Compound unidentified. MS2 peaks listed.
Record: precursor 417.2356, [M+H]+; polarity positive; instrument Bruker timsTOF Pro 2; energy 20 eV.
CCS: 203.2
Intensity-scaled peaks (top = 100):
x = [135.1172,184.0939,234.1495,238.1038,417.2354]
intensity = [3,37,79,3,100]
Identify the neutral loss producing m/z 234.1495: C10H11F2N. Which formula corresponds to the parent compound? C24H30F2N2O2. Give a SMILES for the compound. O=C(CCNC(=O)C12CC3CC(CC(C3)C1)C2)N(Cc1c(F)cccc1F)C1CC1.
